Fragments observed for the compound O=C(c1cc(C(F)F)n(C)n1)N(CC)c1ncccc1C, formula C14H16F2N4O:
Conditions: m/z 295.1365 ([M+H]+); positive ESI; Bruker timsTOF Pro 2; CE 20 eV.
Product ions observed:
strong (>30%): 158.0533 159.0380 186.0847
medium (5-30%): 295.1378
weak (<5%): 135.0924
